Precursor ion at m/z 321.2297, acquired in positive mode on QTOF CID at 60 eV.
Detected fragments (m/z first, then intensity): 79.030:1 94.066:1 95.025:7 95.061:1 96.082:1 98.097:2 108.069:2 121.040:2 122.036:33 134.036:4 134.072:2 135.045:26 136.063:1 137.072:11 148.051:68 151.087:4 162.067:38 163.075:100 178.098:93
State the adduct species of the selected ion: [M+H]+. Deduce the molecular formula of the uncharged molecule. C17H28N4O2. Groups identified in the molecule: urea, piperidine, pyrimidine. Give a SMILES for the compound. CCOCC1CCCN(C(=O)Nc2cnc(C(C)(C)C)nc2)C1.
